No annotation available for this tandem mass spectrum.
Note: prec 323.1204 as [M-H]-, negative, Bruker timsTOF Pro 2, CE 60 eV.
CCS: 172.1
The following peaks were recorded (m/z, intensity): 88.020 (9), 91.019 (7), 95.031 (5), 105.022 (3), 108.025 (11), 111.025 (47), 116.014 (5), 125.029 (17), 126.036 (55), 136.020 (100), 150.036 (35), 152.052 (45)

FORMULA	C19H17FN2O2
SMILES	Cc1cccc2[nH]cc(CC(=O)N3CCOc4ccc(F)cc43)c12
